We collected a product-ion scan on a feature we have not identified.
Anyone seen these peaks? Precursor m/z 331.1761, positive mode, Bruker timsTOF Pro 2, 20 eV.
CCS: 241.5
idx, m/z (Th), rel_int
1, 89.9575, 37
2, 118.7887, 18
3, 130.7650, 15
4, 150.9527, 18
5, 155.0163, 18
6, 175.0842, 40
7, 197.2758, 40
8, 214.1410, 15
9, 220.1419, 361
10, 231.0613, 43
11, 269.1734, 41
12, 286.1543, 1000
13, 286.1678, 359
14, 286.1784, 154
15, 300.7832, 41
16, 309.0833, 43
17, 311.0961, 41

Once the [M+H]+ adduct is accounted for, M = 331.1761 - 1.0073 = 330.1688 Da.
At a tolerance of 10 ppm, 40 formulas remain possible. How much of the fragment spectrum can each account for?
C17H22N4O3 -1.1 ppm, 86%
C11H23N8O2P +2.0 ppm, 86%
C10H19FN10O2 +3.6 ppm, 86%
Coverage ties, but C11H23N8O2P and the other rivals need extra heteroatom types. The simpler C17H22N4O3 is right (-1.1 ppm; RDBE 9).
Subformula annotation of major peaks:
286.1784 C16H22N4O+, loss of CHO2
286.1543 C16H20N3O2+, loss of formamide (or NH3 + CO) (CH3NO)
269.1734 C16H21N4+, loss of CH2O3
Compound: NC(=O)C1CCCN1Cc1cccc(NC(=O)C2CCC(=O)N2)c1; Formula: C17H22N4O3
